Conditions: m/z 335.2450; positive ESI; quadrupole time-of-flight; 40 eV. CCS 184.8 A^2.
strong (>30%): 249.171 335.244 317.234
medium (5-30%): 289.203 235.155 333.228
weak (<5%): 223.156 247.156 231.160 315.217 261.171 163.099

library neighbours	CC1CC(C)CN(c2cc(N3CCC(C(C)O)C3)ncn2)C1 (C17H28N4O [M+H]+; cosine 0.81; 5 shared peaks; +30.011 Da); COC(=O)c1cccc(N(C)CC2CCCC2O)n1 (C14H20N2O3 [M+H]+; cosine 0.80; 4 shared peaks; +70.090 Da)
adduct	[M+H]+
neutral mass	334.2369
formula	C18H30N4O2
neutral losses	H2O (water) to 317.234
smiles	CC(O)C1CCCN(c2cc(N3CCCC(C(C)O)C3)ncn2)C1
